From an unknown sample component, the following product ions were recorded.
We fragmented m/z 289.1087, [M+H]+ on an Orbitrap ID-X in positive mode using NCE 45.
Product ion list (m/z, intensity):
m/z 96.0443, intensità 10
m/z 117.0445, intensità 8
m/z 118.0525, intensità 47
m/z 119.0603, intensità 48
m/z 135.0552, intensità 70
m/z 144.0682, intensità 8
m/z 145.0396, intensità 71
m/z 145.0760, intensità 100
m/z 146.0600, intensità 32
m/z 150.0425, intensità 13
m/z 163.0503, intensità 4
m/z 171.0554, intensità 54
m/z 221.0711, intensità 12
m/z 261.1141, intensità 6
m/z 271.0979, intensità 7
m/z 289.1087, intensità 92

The [M+H]+ assignment implies a neutral mass of 289.1087 - 1.0073 = 288.1014 Da.
Within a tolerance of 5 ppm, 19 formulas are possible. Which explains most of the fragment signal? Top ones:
C9H14ClFN8 +0.1 ppm, 71%
C17H12N4O +1.1 ppm, 97%
C14H13FN4O2 -2.9 ppm, 96%
C6H15ClF2N8O -3.9 ppm, 93%
C15H17N2O2P -4.7 ppm, 95%
Candidate C17H12N4O preferred (+1.1 ppm, RDBE 14); candidates such as C14H13FN4O2 achieve the same coverage only with more heteroatom kinds.
Going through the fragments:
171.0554 C10H7N2O+, loss of C7H6N2
145.0760 C9H9N2+, loss of C8H4N2O
145.0396 C8H5N2O+, loss of C9H8N2
144.0682 C9H8N2+, loss of C8H5N2O
119.0603 C7H7N2+, loss of C10H6N2O
118.0525 C7H6N2+, loss of C10H7N2O
117.0445 C7H5N2+, loss of C10H8N2O
Substructures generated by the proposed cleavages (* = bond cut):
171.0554 *C(=O)Nc1cnc2ccccc2c1
145.0760 *Nc1cnc2ccccc2c1
145.0396 *C(=O)c1ccc2nccn2c1
144.0682 *Nc1cnc2ccccc2c1
We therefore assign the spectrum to O=C(Nc1cnc2ccccc2c1)c1ccc2nccn2c1, a compound of formula C17H12N4O.
